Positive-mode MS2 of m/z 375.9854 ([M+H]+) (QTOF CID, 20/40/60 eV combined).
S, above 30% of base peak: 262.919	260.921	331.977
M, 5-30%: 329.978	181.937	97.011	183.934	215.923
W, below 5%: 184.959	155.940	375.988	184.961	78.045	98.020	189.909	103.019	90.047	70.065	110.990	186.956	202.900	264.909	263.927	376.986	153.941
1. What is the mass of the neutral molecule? 374.9776
2. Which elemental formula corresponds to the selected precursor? C13H15BrNO5S+
3. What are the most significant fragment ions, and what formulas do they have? 329.978 C12H13BrNO3S+; 260.921 C8H6BrO3S+; 215.923 C7H5BrOS+; 189.909 C5H3BrOS+; 184.959 C7H6BrO+; 181.937 C7H3BrO+
4. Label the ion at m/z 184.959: C7H6BrO+
5. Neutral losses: CH2O2 (formic acid (or H2O + CO)) to 329.978
6. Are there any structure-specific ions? 70.065 = pyrrolinium (proline/pyrrolidine immonium)
7. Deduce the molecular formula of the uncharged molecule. C13H14BrNO5S
8. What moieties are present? carboxylic acid; amide; sulfone; benzene ring; pyrrolidine; aryl bromide
9. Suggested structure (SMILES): C1CCC(C(=O)O)N1C(=O)c1ccc(Br)c(S(C)(=O)=O)c1
